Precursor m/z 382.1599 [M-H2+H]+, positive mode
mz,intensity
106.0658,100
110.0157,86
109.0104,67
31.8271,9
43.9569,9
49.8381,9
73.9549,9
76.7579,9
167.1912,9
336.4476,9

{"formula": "C21H25N3O2S", "precursor_ion": "C21H24N3O2S+", "fragments": "109.0104 C6H5S+, 106.0658 C7H8N+", "smiles": "O=C(CCc1ccsc1)N1CCN(C2CCN(c3ccccc3)C2=O)CC1", "instrument": "Bruker timsTOF Pro 2", "collision_energy": "60 eV", "ccs": "204.6"}
